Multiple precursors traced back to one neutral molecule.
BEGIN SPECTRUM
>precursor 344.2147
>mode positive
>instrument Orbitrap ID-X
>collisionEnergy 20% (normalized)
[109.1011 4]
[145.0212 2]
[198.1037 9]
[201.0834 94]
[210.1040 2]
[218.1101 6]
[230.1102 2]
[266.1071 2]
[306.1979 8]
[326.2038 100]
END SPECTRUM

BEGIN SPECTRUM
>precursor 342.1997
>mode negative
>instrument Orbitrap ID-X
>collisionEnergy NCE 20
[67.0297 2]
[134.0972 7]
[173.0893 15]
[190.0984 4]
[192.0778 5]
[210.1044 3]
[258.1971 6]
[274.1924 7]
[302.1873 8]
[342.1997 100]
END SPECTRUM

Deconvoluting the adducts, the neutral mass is 343.2074 from 344.2147 as [M+H]+; 343.2070 from 342.1997 as [M-H]-.
What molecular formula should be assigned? C17H27F2N3O2. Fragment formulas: from the [M-H]- precursor, 302.1873 C17H24N3O2-; 274.1924 C16H24N3O-; 258.1971 C16H24N3-; 173.0893 C8H11F2N2-; 134.0972 C9H12N-. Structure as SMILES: CC(C)Cn1ncc(C(=O)NCC2(O)CCCCCC2)c1C(F)F.
